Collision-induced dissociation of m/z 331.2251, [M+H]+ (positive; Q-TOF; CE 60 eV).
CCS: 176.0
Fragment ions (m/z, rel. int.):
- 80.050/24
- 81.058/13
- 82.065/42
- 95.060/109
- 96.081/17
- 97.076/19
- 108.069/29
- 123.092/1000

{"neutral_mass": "330.2168", "fragments": "123.092 C7H11N2+; 95.060 C5H7N2+; 82.065 C5H8N+", "formula": "C17H26N6O", "smiles": "CCc1nn(C)cc1CN1CC(OC)CC1c1nnc2n1CCC2"}
